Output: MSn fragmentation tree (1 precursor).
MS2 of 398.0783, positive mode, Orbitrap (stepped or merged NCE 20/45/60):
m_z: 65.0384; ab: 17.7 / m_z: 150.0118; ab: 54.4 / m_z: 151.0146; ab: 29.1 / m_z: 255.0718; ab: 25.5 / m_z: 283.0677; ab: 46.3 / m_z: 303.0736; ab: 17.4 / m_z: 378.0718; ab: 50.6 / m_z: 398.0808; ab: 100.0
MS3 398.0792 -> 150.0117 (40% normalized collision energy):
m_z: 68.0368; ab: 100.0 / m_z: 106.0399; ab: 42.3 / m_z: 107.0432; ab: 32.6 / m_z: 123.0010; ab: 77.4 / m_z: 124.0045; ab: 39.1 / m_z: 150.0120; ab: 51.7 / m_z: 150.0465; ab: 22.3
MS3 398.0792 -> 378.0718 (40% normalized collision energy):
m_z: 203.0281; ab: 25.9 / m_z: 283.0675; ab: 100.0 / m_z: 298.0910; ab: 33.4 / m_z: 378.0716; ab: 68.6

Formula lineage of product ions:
C17H15F3N3O3S+ -(FH)-> C17H14F2N3O3S+
Question: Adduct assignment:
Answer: [M+H]+
Question: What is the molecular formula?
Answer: C17H14F3N3O3S
Question: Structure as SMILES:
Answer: COc1ccc(-c2cc(C(F)F)nn2-c2ccc(S(N)(=O)=O)cc2)cc1F
Question: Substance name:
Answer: Deracoxib
